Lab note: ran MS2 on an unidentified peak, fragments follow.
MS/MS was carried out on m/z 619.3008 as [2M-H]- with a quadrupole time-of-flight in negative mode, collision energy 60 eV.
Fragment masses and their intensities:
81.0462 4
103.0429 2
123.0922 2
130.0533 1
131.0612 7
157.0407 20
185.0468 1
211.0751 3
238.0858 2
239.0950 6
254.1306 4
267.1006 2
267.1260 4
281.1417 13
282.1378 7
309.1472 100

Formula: C16H18N6O
Name: 3-methyl-1-(propan-2-yl)-N-[3-(2H-1,2,3-triazol-4-yl)phenyl]-1H-pyrazole-4-carboxamide
Smiles: n1c(C)c(C(=O)Nc2cccc(-c3cn[nH]n3)c2)cn1C(C)C
